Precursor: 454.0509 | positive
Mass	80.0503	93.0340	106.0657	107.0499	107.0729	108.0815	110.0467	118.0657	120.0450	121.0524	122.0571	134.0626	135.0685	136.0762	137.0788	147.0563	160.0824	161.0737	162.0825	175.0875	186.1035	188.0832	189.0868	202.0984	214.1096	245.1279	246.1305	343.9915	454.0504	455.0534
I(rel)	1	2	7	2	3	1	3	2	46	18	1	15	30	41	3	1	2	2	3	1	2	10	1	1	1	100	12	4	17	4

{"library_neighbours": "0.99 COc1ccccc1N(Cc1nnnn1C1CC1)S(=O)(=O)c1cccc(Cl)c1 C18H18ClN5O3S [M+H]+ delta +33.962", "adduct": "[M+H]+", "neutral_mass": "453.0429", "candidate_formulas": "C15H18Cl2FN5O4S (-1.0 ppm), C18H17Cl2N5O3S (+1.6 ppm), C17H14ClF2N7S2 (+6.1 ppm), C11H22Cl2N5O6PS (+6.8 ppm); 355 CHNOPSFCl formulas within 10 ppm", "formula": "C18H17Cl2N5O3S", "smiles": "COc1ccccc1N(Cc1nnnn1C1CC1)S(=O)(=O)c1cc(Cl)ccc1Cl", "instrument": "Bruker timsTOF Pro 2", "collision_energy": "20/40/60 eV combined", "ccs": "190.3"}
